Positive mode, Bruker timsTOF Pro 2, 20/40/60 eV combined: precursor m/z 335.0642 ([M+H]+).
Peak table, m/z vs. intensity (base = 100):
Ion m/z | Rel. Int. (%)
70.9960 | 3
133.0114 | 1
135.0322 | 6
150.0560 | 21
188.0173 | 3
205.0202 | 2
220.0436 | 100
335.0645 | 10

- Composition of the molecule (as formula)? C14H14N4O2S2
- 2D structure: COc1cc(-c2nc(CSc3nncn3C)cs2)ccc1O
- Record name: 2-methoxy-4-(4-{[(4-methyl-4H-1,2,4-triazol-3-yl)sulfanyl]methyl}-1,3-thiazol-2-yl)phenol
